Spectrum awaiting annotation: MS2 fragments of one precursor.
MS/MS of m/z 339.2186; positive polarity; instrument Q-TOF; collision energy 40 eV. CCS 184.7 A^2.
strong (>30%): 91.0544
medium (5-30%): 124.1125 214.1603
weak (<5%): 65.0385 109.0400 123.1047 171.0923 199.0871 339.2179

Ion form [M+H]+; neutral M computed as 339.2186 - 1.0073 = 338.2113.
Neutral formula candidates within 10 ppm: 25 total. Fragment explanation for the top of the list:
C17H27FN4O2 -1.4 ppm, 96%
C20H26N4O +2.0 ppm, 100%
C13H23FN10 +6.5 ppm, 96%
Most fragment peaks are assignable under C20H26N4O, so it is kept (+2.0 ppm, RDBE 10).
Candidate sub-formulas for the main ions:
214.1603 C15H20N+, loss of C5H7N3O
199.0871 C12H11N2O+, loss of C8H16N2
124.1125 C8H14N+, loss of C12H13N3O
123.1047 C8H13N+, loss of C12H14N3O
91.0544 C7H7+, loss of C13H20N4O; benzyl/tropylium
We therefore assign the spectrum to c1cccc(CN2CCC(CC)(CNC(=O)c3ccnnc3)CC2)c1, a compound of formula C20H26N4O.
